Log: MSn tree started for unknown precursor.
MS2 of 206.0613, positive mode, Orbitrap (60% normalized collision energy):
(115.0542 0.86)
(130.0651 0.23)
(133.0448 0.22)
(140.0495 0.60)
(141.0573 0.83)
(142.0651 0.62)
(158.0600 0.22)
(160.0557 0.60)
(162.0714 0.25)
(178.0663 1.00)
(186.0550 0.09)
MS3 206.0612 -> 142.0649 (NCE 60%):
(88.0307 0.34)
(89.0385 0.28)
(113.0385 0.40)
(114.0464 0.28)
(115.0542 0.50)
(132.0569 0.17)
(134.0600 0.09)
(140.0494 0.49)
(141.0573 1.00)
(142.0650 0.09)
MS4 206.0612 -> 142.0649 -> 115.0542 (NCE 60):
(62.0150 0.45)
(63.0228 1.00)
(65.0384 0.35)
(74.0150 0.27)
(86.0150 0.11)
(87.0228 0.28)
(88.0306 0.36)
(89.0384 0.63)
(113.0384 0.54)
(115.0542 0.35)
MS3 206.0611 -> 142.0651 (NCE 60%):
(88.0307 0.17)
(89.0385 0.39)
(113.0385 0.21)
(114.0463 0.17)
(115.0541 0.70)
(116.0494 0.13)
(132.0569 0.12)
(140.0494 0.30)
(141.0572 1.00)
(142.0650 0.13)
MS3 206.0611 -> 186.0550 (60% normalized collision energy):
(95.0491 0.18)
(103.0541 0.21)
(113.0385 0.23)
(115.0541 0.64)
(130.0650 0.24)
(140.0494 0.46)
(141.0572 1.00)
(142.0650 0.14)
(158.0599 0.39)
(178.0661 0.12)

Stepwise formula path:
C11H9FNO2+ -(CHFO2)-> C10H8N+ -(CHN)-> C9H7+
C11H9FNO2+ -(FH)-> C11H8NO2+
Q: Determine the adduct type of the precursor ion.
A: [M+H]+
Q: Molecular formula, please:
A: C11H8FNO2
Q: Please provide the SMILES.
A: c1c(C)cc(F)c2ncc(C(=O)O)cc12
